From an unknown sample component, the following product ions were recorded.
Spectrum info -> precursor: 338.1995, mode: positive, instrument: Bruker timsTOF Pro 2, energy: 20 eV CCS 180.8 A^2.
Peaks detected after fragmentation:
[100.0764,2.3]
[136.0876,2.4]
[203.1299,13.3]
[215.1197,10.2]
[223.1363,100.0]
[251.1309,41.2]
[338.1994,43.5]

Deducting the [M+H]+ adduct from the precursor gives 338.1995 - 1.0073 = 337.1922 Da.
Formula: C16H24FN5O2, +2.4 ppm, RDBE 7 (one of 25 candidates at 10 ppm).
Here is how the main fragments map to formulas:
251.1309 C12H16FN4O+, loss of morpholine (C4H9NO)
223.1363 C11H16FN4+, loss of C5H9NO2
215.1197 C10H16FN2O2+, loss of C6H9N3
Bond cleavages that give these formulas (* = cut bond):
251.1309 *C(=O)C1CC(F)CN1Cc1nnc2n1CCCC2
223.1363 *C1CC(F)CN1Cc1nnc2n1CCCC2
215.1197 *CN1CC(F)CC1C(=O)N1CCOCC1
In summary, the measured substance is O=C(C1CC(F)CN1Cc1nnc2n1CCCC2)N1CCOCC1, of composition C16H24FN5O2.
